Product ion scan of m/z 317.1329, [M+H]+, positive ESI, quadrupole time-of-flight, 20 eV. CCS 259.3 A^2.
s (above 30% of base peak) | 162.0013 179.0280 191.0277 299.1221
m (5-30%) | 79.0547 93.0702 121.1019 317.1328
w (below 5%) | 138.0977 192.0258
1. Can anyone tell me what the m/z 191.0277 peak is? C9H7N2OS+
2. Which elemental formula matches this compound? C17H20N2O2S
3. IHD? 9
4. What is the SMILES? c1ccc2scnc2c1C(=O)N1CCC(O)(C2CCC2)CC1
